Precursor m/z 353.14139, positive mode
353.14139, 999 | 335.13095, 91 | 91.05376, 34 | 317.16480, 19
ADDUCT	[M+H]+
FORMULA	C21H21ClN2O
NEUTRAL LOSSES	H2O (water) to 335.13095
SMILES	OC1(c2cc3ccccc3nc2Cl)CCN(Cc2ccccc2)CC1
INSTRUMENT	Orbitrap ID-X
COLLISION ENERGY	NCE 20
